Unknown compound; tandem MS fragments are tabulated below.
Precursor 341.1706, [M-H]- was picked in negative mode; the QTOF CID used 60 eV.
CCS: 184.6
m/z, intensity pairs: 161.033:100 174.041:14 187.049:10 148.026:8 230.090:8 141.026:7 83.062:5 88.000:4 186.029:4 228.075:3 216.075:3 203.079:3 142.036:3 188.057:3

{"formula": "C15H21F3N6", "groups": "tertiary amine, piperidine, imidazole, trifluoromethyl", "smiles": "CCCn1ncnc1CN1CCCC(c2ncc(C(F)(F)F)[nH]2)C1"}
